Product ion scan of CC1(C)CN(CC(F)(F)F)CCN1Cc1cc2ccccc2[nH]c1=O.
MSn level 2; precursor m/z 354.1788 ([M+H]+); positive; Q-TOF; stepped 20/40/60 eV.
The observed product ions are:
strong (>30%): 130.065 [C9H8N+] 158.060 [C10H8NO+] 354.179 [C18H23F3N3O+]
medium (5-30%): 103.055
weak (<5%): 115.055 128.050 [C9H6N+]
Collision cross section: 179.8
